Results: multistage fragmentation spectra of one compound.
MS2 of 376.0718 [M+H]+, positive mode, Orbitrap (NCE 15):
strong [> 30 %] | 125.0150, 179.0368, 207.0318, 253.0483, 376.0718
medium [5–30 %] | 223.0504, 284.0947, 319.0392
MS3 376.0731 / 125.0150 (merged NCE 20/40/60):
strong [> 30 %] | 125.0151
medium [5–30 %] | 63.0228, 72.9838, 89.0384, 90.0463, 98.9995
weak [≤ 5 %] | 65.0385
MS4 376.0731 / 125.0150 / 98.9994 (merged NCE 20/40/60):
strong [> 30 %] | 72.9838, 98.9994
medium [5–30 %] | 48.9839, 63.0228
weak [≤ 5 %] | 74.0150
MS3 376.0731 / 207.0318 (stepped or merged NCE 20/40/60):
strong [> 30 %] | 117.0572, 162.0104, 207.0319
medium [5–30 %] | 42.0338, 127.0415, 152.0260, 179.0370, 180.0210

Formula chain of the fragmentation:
C17H16Cl2N5O+, minus C10H10ClN5O gives C7H6Cl+, minus C2H2 gives C5H4Cl+
FORMULA	C17H15Cl2N5O
SMILES	Cc1ccc(NC(=O)c2nnn(Cc3ccccc3Cl)c2N)c(Cl)c1
